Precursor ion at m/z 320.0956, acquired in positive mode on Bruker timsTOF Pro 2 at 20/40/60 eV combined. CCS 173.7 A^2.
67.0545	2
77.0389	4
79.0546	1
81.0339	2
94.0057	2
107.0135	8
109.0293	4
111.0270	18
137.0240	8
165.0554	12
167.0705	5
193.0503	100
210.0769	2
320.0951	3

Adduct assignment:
[M+H]+
Proposed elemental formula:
C16H17NO4S
Key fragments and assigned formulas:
193.0503 C10H9O4+; 167.0705 C9H11O3+; 165.0554 C9H9O3+; 137.0240 C7H5O3+; 111.0270 C6H7S+; 109.0293 C6H5O2+; 107.0135 C6H3O2+; 77.0389 C6H5+
Signature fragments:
77.0389 = phenyl
Which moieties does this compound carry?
amide, methoxy, benzene ring, thiophene
Putative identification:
8-methoxy-N-[2-(thiophen-3-yl)ethyl]-2,3-dihydro-1,4-benzodioxine-6-carboxamide
Structure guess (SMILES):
COc1cc(C(=O)NCCc2ccsc2)cc2c1OCCO2
